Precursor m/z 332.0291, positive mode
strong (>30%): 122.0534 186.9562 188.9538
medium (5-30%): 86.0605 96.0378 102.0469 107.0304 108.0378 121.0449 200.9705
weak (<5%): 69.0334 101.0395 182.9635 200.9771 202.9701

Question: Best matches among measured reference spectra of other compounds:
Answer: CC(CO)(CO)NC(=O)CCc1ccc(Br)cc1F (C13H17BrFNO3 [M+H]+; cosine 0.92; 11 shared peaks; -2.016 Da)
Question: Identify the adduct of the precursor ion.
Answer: [M+H]+
Question: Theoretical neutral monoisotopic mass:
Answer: 331.0219
Question: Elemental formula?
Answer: C13H15BrFNO3
Question: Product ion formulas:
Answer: 186.9562 C7H5BrF+, 122.0534 C8H7F+, 108.0378 C7H5F+
Question: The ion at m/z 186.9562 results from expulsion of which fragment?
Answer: C6H11NO3
Question: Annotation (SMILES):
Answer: CC(CNC(=O)CCc1ccc(Br)cc1F)C(=O)O
Question: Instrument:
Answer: Bruker timsTOF Pro 2
Question: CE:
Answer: 60 eV
Question: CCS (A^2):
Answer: 161.4
